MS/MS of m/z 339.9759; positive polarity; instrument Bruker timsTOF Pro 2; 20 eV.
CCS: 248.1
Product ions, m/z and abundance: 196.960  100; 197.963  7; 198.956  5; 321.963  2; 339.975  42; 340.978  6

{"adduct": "[M+H]+", "formula": "C12H10BrN3O2S", "smiles": "Cc1cc(Br)cc(C(=O)Nc2ncc(C(N)=O)s2)c1"}
